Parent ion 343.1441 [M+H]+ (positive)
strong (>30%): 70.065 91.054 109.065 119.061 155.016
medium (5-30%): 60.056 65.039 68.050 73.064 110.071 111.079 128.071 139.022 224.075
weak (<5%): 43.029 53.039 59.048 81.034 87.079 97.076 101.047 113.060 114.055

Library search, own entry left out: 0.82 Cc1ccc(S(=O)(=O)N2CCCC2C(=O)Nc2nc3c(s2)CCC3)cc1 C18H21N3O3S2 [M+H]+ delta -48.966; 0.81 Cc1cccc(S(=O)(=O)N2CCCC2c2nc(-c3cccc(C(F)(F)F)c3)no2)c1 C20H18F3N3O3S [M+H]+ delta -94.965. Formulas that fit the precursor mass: C12H16F2N8O2 (+1.2 ppm), C14H22N4O4S (+1.9 ppm), C17H21F3N2S (-2.7 ppm), C12H24FN2O6P (+3.6 ppm), C9H23ClN8O2S (+4.4 ppm); 33 CHNOPSFCl formulas within 5 ppm. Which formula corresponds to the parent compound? C14H22N4O4S. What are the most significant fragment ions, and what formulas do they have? 224.075 C11H14NO2S+; 155.016 C7H7O2S+; 128.071 C6H10NO2+; 110.071 C5H8N3+; 91.054 C7H7+; 70.065 C4H8N+; 68.050 C4H6N+; 60.056 CH6N3+. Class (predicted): Carboxylic acids and derivatives / Amino acids, peptides, and analogues. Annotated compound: Tame. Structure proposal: COC(=O)C(CCCN=C(N)N)NS(=O)(=O)c1ccc(C)cc1. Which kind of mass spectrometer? Orbitrap ID-X. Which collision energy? 60% (normalized).
